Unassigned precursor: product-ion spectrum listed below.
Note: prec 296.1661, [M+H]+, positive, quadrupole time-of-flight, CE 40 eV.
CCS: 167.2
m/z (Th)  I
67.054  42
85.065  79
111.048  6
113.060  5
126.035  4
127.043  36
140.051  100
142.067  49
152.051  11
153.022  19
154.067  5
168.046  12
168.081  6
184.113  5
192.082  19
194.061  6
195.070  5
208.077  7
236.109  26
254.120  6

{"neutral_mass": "295.1584", "precursor_ion": "C16H23FNO3+", "fragments": "236.109 C13H15FNO2+; 192.082 C11H11FNO+; 168.046 C8H7FNO2+; 152.051 C8H7FNO+; 142.067 C7H9FNO+; 140.051 C7H7FNO+; 85.065 C5H9O+; 67.054 C5H7+", "formula": "C16H22FNO3", "groups": "amide; methoxy; benzene ring; aryl fluoride", "smiles": "COc1ccc(N(C(=O)C2CCOCC2)C(C)C)cc1F"}
